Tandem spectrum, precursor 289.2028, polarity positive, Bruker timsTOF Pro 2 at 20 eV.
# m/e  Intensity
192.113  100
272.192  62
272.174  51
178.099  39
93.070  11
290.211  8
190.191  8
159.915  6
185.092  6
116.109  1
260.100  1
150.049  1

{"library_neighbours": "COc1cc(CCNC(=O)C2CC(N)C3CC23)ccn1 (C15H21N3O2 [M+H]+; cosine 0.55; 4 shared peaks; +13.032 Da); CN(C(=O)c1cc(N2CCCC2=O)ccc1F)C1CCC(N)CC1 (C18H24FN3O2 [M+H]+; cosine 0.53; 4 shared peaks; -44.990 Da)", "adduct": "[M+H]+", "neutral_mass": "288.1950", "formula": "C16H24N4O", "fragments": "272.174 C16H22N3O+, 192.113 C10H14N3O+, 93.070 C7H9+", "groups": "lactam, secondary amine, pyrazole", "smiles": "Cn1cc(C2NC(=O)CCC2NCC2CC=CCC2)cn1"}
